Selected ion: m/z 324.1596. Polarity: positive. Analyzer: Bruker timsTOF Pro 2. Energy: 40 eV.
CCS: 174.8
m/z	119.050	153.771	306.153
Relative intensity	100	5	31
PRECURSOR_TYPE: [M+H]+. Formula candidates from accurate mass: C20H21NO3 (+0.6 ppm), C10H22ClF4N5 (+7.2 ppm), C15H27F2NS2 (-9.2 ppm); 34 CHNOPSFCl formulas within 10 ppm. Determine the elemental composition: C20H21NO3. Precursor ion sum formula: C20H22NO3+. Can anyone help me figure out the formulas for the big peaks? 119.050 C8H7O+. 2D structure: O=C(O)c1cccc(CC(=O)N2CCC(Cc3ccccc3)C2)c1.
